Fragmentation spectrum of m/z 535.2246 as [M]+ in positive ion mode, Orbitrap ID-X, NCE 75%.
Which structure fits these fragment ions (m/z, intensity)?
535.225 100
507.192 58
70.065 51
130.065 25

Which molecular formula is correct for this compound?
C33H31N2O5+
Q: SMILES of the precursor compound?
c12c3c(cc4c1N(CCC4)CCC2)C(c1cc(C(=O)O)ccc1C(=O)O)=c1cc2c4c(c1O3)CCC[N+]=4CCC2
